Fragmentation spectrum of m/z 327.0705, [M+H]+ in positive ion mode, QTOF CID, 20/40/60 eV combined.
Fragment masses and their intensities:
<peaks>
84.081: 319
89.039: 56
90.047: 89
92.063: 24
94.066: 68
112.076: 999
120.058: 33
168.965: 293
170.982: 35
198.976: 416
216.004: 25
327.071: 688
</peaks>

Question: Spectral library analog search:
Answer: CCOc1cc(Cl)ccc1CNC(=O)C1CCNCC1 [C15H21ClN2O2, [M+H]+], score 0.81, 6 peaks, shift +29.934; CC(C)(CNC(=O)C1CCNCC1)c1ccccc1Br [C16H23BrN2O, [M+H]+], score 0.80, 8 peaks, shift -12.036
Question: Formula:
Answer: C14H19BrN2O2
Question: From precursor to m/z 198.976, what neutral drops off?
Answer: C6H12N2O
Question: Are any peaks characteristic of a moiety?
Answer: 84.081 = tetrahydropyridinium (piperidine type)
Question: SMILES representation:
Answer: COc1ccc(Br)cc1CNC(=O)C1CCNCC1
Question: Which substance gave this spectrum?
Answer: N-[(5-bromo-2-methoxyphenyl)methyl]piperidine-4-carboxamide
